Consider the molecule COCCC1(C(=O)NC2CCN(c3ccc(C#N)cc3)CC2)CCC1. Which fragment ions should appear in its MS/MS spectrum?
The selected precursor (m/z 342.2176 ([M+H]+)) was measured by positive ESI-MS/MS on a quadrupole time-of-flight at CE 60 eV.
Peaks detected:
| m/z | rel. int. | ion |
|---|---|---|
| 81.0700 | 100 | C6H9+ |
| 79.0543 | 96 | C6H7+ |
| 129.0451 | 31 | C8H5N2+ |
| 131.0609 | 23 | C8H7N2+ |
| 77.0387 | 19 | C6H5+ |
| 102.0341 | 15 | C7H4N+ |
| 157.0771 | 15 | C10H9N2+ |
| 185.1077 | 11 | C12H13N2+ |
| 143.0610 | 8 | C9H7N2+ |
| 130.0443 | 6 |  |
| 98.0602 | 6 | C5H8NO+ |
| 170.0842 | 5 | C11H10N2+ |
CCS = 188.2
